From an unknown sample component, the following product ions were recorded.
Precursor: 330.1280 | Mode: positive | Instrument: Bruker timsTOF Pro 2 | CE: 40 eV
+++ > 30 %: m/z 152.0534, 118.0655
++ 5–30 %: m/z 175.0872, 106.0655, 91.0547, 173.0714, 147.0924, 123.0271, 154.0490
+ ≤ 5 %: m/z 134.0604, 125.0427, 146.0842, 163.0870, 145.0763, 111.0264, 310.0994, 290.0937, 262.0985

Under [M+H]+, neutral M equals 330.1280 - 1.0073 = 329.1207 Da.
Taking C17H19N3O2S from the 53 candidates at 10 ppm (+2.8 ppm error, RDBE 10).
Interpretation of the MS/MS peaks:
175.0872 C10H11N2O+, loss of C7H9NOS
173.0714 C10H9N2O+, loss of C7H11NOS
152.0534 C8H10NS+, loss of C9H10N2O2
147.0924 C9H11N2+, loss of C8H9NO2S
118.0655 C8H8N+, loss of C9H12N2O2S
106.0655 C7H8N+, loss of C10H12N2O2S
91.0547 C7H7+, loss of C10H13N3O2S; benzyl/tropylium
Substructures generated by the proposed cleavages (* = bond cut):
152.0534 *CN1CCc2sccc2C1
106.0655 *NC(*)c1ccccc1
91.0547 *C(*)c1ccccc1
The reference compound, c1cccc(C(NC(=O)CN2CCc3sccc3C2)C(N)=O)c1, has the formula C17H19N3O2S.
